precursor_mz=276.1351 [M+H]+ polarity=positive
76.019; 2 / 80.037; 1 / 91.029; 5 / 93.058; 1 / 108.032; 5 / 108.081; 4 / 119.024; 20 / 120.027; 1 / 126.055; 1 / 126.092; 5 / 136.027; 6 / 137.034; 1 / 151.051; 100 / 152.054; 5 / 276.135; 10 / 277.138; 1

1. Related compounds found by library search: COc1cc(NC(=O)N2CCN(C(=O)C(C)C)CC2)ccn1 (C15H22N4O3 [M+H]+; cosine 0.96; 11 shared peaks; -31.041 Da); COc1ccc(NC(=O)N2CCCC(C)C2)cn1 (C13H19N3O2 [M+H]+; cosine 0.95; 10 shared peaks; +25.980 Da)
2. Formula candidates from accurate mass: C14H17N3O3 (+3.0 ppm), C10H21F3NO2P (+5.9 ppm), C9H17F4N3O2 (+7.8 ppm), C11H21N3O3S (-9.2 ppm); 17 CHNOPSFCl formulas within 10 ppm
3. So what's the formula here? C14H17N3O3
4. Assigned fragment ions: 151.051 C7H7N2O2+; 136.027 C6H4N2O2+; 126.092 C7H12NO+; 119.024 C6H3N2O+; 108.032 C5H4N2O+
5. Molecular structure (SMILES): C#CC1(O)CCN(C(=O)Nc2ccnc(OC)c2)CC1
6. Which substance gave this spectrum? 4-ethynyl-4-hydroxy-N-(2-methoxypyridin-4-yl)piperidine-1-carboxamide
7. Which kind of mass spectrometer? Bruker timsTOF Pro 2
8. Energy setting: 20/40/60 eV combined
